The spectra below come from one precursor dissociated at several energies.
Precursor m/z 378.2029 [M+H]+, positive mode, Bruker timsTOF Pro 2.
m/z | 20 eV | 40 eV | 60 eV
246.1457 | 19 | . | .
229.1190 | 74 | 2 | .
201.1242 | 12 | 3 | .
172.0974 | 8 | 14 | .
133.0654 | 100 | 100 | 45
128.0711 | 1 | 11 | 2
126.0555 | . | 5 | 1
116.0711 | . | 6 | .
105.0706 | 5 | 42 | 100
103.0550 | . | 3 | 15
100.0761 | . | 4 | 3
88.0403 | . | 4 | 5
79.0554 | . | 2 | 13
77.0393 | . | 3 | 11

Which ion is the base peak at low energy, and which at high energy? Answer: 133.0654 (C9H9O+) and 105.0706 (C8H9+), respectively.
FORMULA: C19H27N3O5
SMILES: CCOCC1CN(C(=O)NCC(=O)NC2CCOc3ccccc32)CCO1
NAME: N-(3,4-dihydro-2H-1-benzopyran-4-yl)-2-{[2-(ethoxymethyl)morpholine-4-carbonyl]amino}acetamide
